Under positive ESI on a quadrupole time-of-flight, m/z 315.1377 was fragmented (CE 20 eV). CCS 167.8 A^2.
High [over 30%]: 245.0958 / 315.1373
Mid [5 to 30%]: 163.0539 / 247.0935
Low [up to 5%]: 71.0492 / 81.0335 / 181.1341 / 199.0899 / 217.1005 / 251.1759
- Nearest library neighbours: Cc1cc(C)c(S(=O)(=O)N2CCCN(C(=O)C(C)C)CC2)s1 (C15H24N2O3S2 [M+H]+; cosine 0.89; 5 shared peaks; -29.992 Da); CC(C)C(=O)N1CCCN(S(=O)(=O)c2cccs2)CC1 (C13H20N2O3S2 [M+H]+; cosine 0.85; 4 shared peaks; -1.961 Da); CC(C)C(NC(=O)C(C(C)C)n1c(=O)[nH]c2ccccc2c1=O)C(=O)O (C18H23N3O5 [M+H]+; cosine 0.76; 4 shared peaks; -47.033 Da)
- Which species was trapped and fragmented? [M+H]+
- Possible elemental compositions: C14H22N2O4S (+1.3 ppm), C14H20ClFN4O (-1.7 ppm), C10H21F2N4O3P (-4.8 ppm), C16H23ClO4 (+6.2 ppm), C10H24ClN4O3P (+9.5 ppm); 48 CHNOPSFCl formulas within 10 ppm
- From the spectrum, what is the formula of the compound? C14H22N2O4S
- What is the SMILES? Cc1ccc(S(=O)(=O)N2CCCN(C(=O)C(C)C)CC2)o1
- What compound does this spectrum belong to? 2-methyl-1-{4-[(5-methylfuran-2-yl)sulfonyl]-1,4-diazepan-1-yl}propan-1-one
